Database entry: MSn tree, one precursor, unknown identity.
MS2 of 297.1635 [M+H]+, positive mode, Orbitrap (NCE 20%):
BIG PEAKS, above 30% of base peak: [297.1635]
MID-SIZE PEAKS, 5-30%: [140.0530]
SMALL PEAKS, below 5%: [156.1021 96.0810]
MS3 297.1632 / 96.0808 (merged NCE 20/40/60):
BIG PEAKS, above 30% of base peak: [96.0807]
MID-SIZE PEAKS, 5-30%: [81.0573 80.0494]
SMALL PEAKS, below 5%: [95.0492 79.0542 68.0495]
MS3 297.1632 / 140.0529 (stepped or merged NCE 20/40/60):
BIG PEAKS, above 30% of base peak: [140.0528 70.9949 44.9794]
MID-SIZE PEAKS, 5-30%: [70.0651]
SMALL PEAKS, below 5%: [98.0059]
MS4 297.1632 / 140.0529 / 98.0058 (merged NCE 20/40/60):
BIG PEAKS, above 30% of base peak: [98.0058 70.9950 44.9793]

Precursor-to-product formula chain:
C15H25N2O2S+, minus C9H15NO2S gives C6H10N+
C15H25N2O2S+, minus C8H15NO2 gives C7H10NS+, minus C3H6 gives C4H4NS+
Formula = C15H24N2O2S
Smiles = C1CC(CCC(=O)O)CN(Cc2csc(C(C)C)n2)C1
